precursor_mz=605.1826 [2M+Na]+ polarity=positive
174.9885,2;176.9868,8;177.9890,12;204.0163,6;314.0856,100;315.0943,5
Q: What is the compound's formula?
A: C12H21NO3S2
Q: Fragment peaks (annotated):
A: 314.0856 C12H21NNaO3S2+, 204.0163 C7H10NO2S2+
Q: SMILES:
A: c1(S(=O)(=O)NCC(O)C(C)CC)cc(C)c(C)s1
Q: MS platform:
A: Bruker timsTOF Pro 2
Q: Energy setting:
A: 60 eV
Q: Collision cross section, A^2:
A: 250.1
